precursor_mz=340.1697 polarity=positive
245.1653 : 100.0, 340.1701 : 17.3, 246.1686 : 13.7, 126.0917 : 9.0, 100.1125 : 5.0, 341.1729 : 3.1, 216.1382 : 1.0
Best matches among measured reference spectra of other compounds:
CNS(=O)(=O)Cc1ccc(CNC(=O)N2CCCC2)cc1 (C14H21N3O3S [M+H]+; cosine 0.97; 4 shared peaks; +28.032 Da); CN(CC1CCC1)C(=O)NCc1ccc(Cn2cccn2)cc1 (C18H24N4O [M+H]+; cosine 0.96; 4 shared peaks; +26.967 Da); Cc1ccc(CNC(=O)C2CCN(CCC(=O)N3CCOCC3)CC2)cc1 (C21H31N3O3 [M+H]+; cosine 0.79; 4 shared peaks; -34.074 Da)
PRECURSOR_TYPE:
[M+H]+
Determine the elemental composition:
C16H25N3O3S
What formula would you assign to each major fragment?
245.1653 C15H21N2O+, 126.0917 C7H12NO+, 100.1125 C6H14N+
Loss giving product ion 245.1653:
CH5NO2S
Proposed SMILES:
CNS(=O)(=O)Cc1ccc(CNC(=O)N2CCCCCC2)cc1
MS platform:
Bruker timsTOF Pro 2
CE:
20 eV
Collision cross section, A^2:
181.2
